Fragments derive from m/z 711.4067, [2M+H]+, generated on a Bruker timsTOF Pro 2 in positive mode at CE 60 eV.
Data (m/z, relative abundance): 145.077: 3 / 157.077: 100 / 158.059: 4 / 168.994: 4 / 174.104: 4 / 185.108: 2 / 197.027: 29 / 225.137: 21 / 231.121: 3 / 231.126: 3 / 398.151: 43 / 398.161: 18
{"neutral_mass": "355.2008", "precursor_ion": "C38H51N10O4+", "fragments": "174.104 C10H12N3+, 157.077 C10H9N2+, 145.077 C9H9N2+", "formula": "C19H25N5O2", "rdbe": "10", "groups": "amide, urea, benzene ring, pyrazole", "smiles": "O=C(CNC(=O)NC1CCCCC1)NCc1ccc(-c2ccn[nH]2)cc1"}
